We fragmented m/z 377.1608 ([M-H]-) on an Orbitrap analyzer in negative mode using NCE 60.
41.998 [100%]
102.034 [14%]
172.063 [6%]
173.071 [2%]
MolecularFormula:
C21H22N4O3
Determine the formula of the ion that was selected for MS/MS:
C21H21N4O3-
Give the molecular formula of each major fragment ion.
172.063 C10H8N2O-, 102.034 C7H4N-, 41.998 CNO-
Which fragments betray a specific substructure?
41.998 = cyanate
Groups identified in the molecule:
amide; methoxy; nitrile; benzene ring; pyridine
Structure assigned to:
Finerenone
Please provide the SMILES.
CCOc1ncc(C)c2c1C(c1ccc(C#N)cc1OC)C(C(N)=O)=C(C)N2
